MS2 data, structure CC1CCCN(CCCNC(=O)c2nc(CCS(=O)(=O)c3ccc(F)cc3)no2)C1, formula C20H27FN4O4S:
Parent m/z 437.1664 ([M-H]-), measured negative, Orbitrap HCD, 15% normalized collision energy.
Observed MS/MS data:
41.998 (100) | 158.991 (37) | 417.159 (11)
